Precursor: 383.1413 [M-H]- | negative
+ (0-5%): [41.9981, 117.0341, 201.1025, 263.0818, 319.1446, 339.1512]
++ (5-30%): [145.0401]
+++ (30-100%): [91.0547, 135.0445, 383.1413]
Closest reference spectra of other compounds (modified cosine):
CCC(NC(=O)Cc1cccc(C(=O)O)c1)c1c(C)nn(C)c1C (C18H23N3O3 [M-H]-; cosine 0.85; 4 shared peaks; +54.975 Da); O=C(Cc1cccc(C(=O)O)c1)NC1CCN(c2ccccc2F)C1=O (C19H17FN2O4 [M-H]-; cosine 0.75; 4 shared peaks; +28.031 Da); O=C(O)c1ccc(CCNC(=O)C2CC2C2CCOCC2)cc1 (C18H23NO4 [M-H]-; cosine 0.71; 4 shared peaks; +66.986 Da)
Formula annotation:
C21H21FN2O4
What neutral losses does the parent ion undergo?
CO2 (carbon dioxide) to 339.1512
Functional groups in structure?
carboxylic acid, amide, benzene ring, piperidine, aryl fluoride
Structure, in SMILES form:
O=C(Cc1cccc(C(=O)O)c1)NC1CCN(C(=O)c2ccccc2F)CC1
MS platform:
Orbitrap ID-X
CE:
stepped or merged NCE 20/30/60
